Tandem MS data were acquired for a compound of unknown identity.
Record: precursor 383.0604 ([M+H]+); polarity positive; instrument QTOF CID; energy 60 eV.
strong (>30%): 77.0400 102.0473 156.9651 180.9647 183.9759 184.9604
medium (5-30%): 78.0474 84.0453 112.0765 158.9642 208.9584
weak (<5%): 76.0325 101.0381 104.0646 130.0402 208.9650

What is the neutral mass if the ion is [M+H]+? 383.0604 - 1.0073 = 382.0531 Da.
Elemental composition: C16H19BrN2O4, +0.8 ppm, RDBE 8.
So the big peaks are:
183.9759 C7H7BrN+, loss of C9H13NO4
180.9647 C8H6Br+, loss of C8H14N2O4
156.9651 C6H6Br+, loss of C10H14N2O4
102.0473 C8H6+, loss of C8H14BrN2O4
77.0400 C6H5+, loss of C10H15BrN2O4; phenyl
Fragment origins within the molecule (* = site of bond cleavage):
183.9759 *NC(*)c1cccc(Br)c1
180.9647 *CC(*)c1cccc(Br)c1
156.9651 *c1cccc(Br)c1
77.0400 *c1cccc(*)c1
Result: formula C16H19BrN2O4, SMILES CCN1CC(C(=O)NC(CC(=O)O)c2cccc(Br)c2)CC1=O
